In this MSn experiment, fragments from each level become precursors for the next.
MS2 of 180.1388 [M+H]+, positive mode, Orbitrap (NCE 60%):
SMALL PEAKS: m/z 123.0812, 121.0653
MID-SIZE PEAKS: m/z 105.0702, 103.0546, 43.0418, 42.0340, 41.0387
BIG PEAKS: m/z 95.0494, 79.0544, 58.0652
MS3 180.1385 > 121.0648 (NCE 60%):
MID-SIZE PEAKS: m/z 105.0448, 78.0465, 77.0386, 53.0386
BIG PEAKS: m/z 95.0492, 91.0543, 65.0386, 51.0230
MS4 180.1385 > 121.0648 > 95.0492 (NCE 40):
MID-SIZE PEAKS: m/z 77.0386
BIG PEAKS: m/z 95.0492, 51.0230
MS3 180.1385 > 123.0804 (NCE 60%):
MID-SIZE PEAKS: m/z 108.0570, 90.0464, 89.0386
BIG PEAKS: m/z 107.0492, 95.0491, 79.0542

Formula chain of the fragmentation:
C11H18NO+ -(C3H9N)-> C8H9O+ -(C2H2)-> C6H7O+
C11H18NO+ -(C3H7N)-> C8H11O+
Chemical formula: C11H17NO
Compound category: Phenol ethers
SMILES: Cc1cccc(C)c1OCC(C)N
Exam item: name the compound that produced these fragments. Mexiletine
